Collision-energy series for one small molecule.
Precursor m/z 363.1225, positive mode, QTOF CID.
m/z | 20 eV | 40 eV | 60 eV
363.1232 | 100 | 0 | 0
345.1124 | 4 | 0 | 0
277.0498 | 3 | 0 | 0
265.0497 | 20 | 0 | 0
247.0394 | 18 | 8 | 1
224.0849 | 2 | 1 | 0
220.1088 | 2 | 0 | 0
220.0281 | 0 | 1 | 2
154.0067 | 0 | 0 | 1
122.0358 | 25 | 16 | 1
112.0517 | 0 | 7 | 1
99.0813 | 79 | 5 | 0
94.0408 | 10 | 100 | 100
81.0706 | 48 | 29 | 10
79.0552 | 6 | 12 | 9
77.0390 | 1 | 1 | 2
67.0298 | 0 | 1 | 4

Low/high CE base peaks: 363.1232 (C17H20ClN4O3+) / 94.0408 (C4H4N3+).
Adduct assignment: [M+H]+
Best-fit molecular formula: C17H19ClN4O3
Predicted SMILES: Nc1nccnc1C(=O)Nc1cc(Cl)ccc1OCC1CCCCO1
